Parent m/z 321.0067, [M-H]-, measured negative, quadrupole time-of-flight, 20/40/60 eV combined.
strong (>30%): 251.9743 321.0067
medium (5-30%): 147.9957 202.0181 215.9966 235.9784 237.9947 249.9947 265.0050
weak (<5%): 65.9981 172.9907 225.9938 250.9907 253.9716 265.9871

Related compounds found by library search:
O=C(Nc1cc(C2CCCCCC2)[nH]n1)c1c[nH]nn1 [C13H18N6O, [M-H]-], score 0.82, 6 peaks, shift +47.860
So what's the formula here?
C12H8Cl2N6O
Give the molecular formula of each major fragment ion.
251.9743 C10H4Cl2N3O-, 237.9947 C10H6Cl2N3-, 235.9784 C10H4Cl2N3-, 215.9966 C10H3ClN3O-, 202.0181 C10H5ClN3-
Predicted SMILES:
O=C(Nc1cc(-c2cc(Cl)cc(Cl)c2)[nH]n1)c1c[nH]nn1
